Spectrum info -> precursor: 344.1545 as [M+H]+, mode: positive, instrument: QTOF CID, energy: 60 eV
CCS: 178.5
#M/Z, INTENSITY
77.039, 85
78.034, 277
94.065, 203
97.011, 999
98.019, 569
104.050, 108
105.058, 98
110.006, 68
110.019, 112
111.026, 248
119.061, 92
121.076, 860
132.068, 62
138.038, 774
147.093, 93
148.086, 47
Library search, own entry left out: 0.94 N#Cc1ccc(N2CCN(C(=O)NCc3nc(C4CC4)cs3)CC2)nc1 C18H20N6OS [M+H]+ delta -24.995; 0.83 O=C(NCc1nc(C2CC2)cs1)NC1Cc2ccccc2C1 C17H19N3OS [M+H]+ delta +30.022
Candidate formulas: C17H21N5OS (+1.6 ppm), C12H27FN3O3PS (-6.6 ppm), C14H31ClNO2PS (-8.6 ppm); 50 CHNOPSFCl formulas within 10 ppm
Neutral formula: C17H21N5OS
Top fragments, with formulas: 147.093 C9H11N2+, 138.038 C7H8NS+, 121.076 C7H9N2+, 119.061 C7H7N2+, 110.019 C6H6S+, 105.058 C7H7N+, 104.050 C7H6N+, 78.034 C5H4N+
Functional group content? urea; pyridine; piperazine; thiazole
Inferred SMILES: O=C(NCc1nc(C2CC2)cs1)N1CCN(c2ccccn2)CC1
